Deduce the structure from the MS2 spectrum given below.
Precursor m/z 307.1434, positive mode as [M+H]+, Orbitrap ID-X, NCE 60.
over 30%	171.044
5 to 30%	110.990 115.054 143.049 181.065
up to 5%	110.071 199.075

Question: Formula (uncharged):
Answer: C19H18N2O2
Question: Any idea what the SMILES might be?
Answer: CCOc1ccc2ccccc2c1C(=O)Nc1cc(C)ccn1
